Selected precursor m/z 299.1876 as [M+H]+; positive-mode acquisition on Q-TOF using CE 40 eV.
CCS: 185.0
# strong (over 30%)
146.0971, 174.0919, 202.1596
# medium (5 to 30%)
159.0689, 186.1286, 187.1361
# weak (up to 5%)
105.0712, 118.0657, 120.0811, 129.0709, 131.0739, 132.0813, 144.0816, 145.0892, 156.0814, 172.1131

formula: C17H22N4O
name: 1-(5-tert-butyl-2,3-dihydro-1H-indol-1-yl)-2-(1H-1,2,4-triazol-1-yl)propan-1-one
smiles: CC(C(=O)N1CCc2cc(C(C)(C)C)ccc21)n1cncn1
